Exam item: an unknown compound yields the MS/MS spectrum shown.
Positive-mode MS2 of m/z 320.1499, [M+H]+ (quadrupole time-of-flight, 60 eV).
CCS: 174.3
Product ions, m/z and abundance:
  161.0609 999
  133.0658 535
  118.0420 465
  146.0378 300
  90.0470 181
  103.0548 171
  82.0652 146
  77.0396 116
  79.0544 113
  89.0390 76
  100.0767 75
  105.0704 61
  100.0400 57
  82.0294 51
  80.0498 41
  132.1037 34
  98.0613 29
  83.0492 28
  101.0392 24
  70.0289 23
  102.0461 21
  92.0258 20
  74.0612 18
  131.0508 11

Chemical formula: C17H21NO5
What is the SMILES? C1(CO)CC(OC)CN1C(=O)Cc1coc2cc(OC)ccc12
Which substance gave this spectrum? 1-[(2S,4R)-2-(hydroxymethyl)-4-methoxypyrrolidin-1-yl]-2-(6-methoxy-1-benzofuran-3-yl)ethan-1-one
